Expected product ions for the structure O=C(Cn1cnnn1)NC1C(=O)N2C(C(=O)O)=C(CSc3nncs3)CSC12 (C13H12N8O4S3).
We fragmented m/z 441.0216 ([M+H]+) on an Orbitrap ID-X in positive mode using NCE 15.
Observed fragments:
# | m/z | rel. int. | annotation
1 | 156.0111 | 100 | C6H6NO2S+
2 | 323.0551 | 41 | C11H11N6O4S+
3 | 295.0604 | 23 | C10H11N6O3S+
4 | 153.0478 | 14 | 
5 | 100.0503 | 10 | 
6 | 252.0432 | 7 | 
7 | 166.0433 | 6 | 
8 | 178.0431 | 5 | 
9 | 152.0163 | 4 | C7H6NOS+
10 | 223.0645 | 4 | 
11 | 206.0378 | 3 | 
12 | 124.0504 | 3 | 
13 | 71.0351 | 3 | CH3N4+
14 | 124.0215 | 2 | 
15 | 126.0372 | 2 | 
